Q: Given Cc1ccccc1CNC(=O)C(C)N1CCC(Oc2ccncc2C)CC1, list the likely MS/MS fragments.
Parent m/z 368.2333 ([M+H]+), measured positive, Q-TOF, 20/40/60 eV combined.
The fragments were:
moz 77.038 | intensity 0.052; moz 79.054 | intensity 0.050; moz 98.097 | intensity 0.178; moz 105.070 | intensity 0.977; moz 110.097 | intensity 0.376; moz 259.181 | intensity 1.000
